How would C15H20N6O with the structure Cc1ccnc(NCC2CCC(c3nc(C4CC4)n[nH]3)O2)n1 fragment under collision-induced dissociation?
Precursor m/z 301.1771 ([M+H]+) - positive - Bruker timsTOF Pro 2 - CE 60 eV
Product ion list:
strong (>30%): 93.0453 [C5H5N2+] 110.0715 [C5H8N3+] 122.0716 [C6H8N3+] 148.0872 [C8H10N3+]
medium (5-30%): 68.0501 [C4H6N+] 80.0499 [C5H6N+] 82.0405 [C3H4N3+] 92.0500 95.0608 [C5H7N2+] 106.0655 107.0622 [C6H7N2+] 120.0559 [C6H6N3+] 121.0761 [C7H9N2+] 133.0635 134.0716 [C7H8N3+] 136.0872 [C7H10N3+] 147.0794 160.0873 [C9H10N3+] 174.1029 [C10H12N3+]
Ion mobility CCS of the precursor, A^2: 169.7
